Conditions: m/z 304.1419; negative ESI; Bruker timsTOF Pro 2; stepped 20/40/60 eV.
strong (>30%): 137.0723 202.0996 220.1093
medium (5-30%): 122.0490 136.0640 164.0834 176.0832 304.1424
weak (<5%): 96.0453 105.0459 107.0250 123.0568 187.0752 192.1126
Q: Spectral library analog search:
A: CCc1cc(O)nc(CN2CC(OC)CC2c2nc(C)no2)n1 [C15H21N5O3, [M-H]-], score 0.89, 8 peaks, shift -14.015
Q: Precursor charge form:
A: [M-H]-
Q: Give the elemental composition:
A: C14H19N5O3
Q: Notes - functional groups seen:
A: alcohol; tertiary amine; pyrrolidine; pyrimidine
Q: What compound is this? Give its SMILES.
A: C1(O)CC(c2nc(C)no2)N(Cc2nc(O)cc(CC)n2)C1
